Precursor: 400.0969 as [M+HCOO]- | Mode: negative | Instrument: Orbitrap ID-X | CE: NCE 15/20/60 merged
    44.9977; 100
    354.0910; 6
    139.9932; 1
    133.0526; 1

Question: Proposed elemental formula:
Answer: C18H17N3O3S
Question: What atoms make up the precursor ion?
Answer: C19H18N3O5S-
Question: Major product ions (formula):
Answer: 354.0910 C18H16N3O3S-
Question: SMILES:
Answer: CNC(=O)c1ccc(S(=O)(=O)N(C)c2cccc3cccnc23)cc1
